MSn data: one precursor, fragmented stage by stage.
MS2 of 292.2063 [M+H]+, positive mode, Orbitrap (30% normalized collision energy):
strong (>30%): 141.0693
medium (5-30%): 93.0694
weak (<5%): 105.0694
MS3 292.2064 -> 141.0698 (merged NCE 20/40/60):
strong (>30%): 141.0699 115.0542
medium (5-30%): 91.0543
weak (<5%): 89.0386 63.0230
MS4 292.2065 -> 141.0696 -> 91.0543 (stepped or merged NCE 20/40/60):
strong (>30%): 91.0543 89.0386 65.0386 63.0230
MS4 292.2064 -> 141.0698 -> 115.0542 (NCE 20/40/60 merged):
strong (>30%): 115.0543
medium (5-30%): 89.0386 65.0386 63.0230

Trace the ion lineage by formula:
C21H26N+ -(C10H17N)-> C11H9+ -(C4H2)-> C7H7+
C21H26N+ -(C10H17N)-> C11H9+ -(C2H2)-> C9H7+
Formula	C21H25N
Class	Benzenoids > Naphthalenes
Smiles	CN(CC=CC#CC(C)(C)C)Cc1cccc2ccccc12
Name	terbinafine
